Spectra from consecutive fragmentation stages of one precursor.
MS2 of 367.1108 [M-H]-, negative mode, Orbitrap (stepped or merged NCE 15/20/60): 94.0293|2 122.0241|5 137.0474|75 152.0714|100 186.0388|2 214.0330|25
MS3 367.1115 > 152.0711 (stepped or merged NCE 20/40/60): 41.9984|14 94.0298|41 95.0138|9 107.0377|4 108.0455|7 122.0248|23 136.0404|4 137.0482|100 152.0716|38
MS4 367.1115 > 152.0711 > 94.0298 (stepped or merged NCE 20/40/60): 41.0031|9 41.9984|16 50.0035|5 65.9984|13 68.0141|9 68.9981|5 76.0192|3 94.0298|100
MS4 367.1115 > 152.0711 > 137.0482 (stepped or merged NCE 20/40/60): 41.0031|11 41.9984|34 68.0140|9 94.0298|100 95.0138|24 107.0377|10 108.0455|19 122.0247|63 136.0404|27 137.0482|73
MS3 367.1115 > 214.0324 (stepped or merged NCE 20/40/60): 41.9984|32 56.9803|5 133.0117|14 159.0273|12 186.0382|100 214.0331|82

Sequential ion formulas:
C20H19N2O3S- -(C12H9NOS)-> C8H10NO2- -(C3H6O)-> C5H4NO-
C20H19N2O3S- -(C12H9NOS)-> C8H10NO2- -(CH3)-> C7H7NO2-
C20H19N2O3S- -(C8H11NO2)-> C12H8NOS-
Which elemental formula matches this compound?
C20H20N2O3S
Annotated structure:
c1sccc1-c1ccccc1CNC(=O)Nc1cc(OC)cc(OC)c1
